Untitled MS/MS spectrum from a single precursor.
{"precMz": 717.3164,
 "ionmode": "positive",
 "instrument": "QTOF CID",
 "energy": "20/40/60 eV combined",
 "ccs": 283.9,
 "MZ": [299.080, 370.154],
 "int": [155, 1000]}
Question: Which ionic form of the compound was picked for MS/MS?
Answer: [2M+Na]+
Question: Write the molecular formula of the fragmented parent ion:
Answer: C42H42N6NaO4+
Question: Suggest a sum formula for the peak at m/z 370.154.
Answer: C21H21N3NaO2+
Question: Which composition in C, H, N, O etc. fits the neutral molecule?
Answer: C21H21N3O2
Question: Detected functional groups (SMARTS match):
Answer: amide, tertiary amine, benzene ring, pyrrolidine
Question: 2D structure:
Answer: O=C(Nc1ccccc1CN1CCCC1)c1cc(-c2ccccc2)on1
